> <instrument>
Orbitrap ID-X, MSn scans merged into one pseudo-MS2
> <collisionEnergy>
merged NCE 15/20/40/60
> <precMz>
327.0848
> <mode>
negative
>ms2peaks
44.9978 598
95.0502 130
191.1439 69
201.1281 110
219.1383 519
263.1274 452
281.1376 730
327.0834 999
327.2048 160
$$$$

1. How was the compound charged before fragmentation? [M+Cl]-
2. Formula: C12H20O8
3. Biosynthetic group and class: Terpenoids; Monoterpenoids; Secoiridoid monoterpenoids
4. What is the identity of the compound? Pantoyl lactone glucoside
5. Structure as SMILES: CC1(C)COC(=O)C1OC1OC(CO)C(O)C(O)C1O
6. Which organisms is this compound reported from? Lygodium japonicum
